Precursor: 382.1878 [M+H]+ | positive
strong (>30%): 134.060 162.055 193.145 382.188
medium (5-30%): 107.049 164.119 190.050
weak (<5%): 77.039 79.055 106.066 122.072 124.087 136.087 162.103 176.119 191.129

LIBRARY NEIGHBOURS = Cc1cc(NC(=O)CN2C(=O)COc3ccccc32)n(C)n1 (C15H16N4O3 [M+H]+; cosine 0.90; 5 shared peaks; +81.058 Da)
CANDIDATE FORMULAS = C20H23N5O3 (+1.1 ppm), C12H27N7O5S (+2.8 ppm), C16H31NO7S (-4.2 ppm), C16H29ClFN3O4 (-6.7 ppm), C15H29F2N5S2 (-7.1 ppm); 59 CHNOPSFCl formulas within 10 ppm
FORMULA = C20H23N5O3
FRAGMENTS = 193.145 C10H17N4+; 191.129 C10H15N4+; 190.050 C10H8NO3+; 164.119 C9H14N3+; 162.055 C9H8NO2+; 134.060 C8H8NO+; 107.049 C7H7O+; 77.039 C6H5+
GROUPS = amide, lactam, benzene ring, piperidine
SMILES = c1ccc2c(c1)OCC(=O)N2CC(=O)N1CCCC(c2n[nH]c(C3CC3)n2)C1
NAME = 4-{2-[3-(5-cyclopropyl-1H-1,2,4-triazol-3-yl)piperidin-1-yl]-2-oxoethyl}-3,4-dihydro-2H-1,4-benzoxazin-3-one
INSTRUMENT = Bruker timsTOF Pro 2
COLLISION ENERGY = stepped 20/40/60 eV
CCS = 185.4
